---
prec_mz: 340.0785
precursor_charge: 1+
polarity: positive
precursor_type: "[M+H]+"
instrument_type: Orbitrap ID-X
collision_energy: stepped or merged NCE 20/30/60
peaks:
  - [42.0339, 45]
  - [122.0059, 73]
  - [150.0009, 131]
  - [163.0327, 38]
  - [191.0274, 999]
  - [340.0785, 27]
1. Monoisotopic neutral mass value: 339.0711
2. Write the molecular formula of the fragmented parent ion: C14H18N3O3S2+
3. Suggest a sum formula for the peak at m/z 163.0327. C8H7N2S+
4. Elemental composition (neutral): C14H17N3O3S2
5. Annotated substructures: amide, pyrrolidine, thiophene, pyrazole
6. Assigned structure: N1(C(=O)c2cn(C)nc2-c2cccs2)CCC(S(C)(=O)=O)C1
